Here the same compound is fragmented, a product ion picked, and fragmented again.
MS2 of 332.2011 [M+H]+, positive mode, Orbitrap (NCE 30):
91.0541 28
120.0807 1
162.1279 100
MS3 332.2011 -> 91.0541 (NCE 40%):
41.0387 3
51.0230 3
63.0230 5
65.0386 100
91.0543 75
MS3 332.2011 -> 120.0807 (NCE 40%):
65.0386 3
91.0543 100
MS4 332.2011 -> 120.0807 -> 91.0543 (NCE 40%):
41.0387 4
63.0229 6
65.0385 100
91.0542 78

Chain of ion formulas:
C23H26NO+ -(C16H19NO)-> C7H7+
C23H26NO+ -(C15H16O)-> C8H10N+ -(CH3N)-> C7H7+
FORMULA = C23H25NO
CLASS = Benzenoids / Naphthalenes
SMILES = CC(C)N(CCC(=O)c1ccc2ccccc2c1)Cc1ccccc1
